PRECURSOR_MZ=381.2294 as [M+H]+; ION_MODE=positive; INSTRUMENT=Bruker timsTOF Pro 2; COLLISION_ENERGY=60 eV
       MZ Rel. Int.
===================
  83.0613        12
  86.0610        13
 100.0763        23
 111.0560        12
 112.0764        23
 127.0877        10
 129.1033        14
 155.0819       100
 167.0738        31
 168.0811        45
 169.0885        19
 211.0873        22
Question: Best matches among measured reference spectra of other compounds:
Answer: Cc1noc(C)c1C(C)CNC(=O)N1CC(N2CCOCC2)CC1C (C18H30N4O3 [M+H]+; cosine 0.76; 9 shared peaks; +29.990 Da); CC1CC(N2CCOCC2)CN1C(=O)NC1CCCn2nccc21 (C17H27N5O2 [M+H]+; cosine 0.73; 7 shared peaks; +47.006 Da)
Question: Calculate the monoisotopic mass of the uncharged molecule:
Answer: 380.2212
Question: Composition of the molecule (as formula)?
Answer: C22H28N4O2
Question: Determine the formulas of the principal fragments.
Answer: 168.0811 C12H10N+; 167.0738 C12H9N+; 155.0819 C7H11N2O2+; 112.0764 C6H10NO+; 100.0763 C5H10NO+
Question: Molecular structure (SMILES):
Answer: CC1CC(N2CCOCC2)CN1C(=O)NCc1cccc(-c2cccnc2)c1
